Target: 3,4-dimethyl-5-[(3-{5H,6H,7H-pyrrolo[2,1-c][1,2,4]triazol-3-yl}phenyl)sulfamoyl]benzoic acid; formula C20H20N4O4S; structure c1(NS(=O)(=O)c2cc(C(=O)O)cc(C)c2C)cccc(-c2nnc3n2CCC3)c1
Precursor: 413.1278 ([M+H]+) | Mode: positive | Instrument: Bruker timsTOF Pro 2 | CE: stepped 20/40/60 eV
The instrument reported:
# +++ (>30%)
173.095, 200.106, 413.129 [C20H21N4O4S+]
# ++ (5-30%)
172.085 [C10H10N3+], 199.098 [C11H11N4+], 303.160, 331.156, 395.117 [C20H19N4O3S+]
